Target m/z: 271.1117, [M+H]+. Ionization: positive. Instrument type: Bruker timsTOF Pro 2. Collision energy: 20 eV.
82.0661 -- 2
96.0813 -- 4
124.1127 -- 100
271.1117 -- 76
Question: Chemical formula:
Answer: C12H18N2O3S
Question: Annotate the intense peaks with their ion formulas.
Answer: 124.1127 C8H14N+; 96.0813 C6H10N+
Question: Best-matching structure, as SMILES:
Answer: C=CCN1CCC(NS(=O)(=O)c2ccco2)CC1
